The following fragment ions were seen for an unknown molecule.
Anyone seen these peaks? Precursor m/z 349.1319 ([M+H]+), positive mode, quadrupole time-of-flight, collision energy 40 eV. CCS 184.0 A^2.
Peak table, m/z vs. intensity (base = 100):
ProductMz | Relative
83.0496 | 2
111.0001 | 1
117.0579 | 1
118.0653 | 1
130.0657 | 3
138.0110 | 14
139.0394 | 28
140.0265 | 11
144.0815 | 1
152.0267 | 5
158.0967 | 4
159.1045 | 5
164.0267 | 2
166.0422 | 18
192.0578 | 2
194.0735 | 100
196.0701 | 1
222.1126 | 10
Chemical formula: C18H21ClN2O3
What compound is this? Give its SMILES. Cc1cc(CO)oc1C(=O)NC1CCCN(c2ccccc2Cl)C1
